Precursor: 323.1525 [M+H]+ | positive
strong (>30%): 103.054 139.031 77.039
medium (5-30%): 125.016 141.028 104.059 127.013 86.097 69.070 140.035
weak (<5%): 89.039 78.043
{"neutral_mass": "322.1448", "formula": "C17H23ClN2O2", "smiles": "CC(NC(=O)CCc1ccccc1Cl)C(=O)NC1CCCC1", "name": "2-[3-(2-chlorophenyl)propanamido]-N-cyclopentylpropanamide", "instrument": "Bruker timsTOF Pro 2", "collision_energy": "60 eV", "ccs": "175.4"}
